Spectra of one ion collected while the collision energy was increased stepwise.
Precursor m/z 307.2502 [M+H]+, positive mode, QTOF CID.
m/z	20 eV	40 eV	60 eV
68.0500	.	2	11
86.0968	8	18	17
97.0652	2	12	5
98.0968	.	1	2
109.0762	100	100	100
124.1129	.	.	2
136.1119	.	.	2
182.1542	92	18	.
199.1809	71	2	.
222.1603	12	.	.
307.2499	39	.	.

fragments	222.1603 C12H20N3O+; 199.1809 C11H23N2O+; 182.1542 C11H20NO+; 109.0762 C6H9N2+; 97.0652 C6H9O+; 86.0968 C5H12N+; 68.0500 C4H6N+
formula	C17H30N4O
smiles	Cc1n[nH]c(C)c1CNCC1(N2CCCCC2)CCOCC1
name	[(3,5-dimethyl-1H-pyrazol-4-yl)methyl]({[4-(piperidin-1-yl)oxan-4-yl]methyl})amine
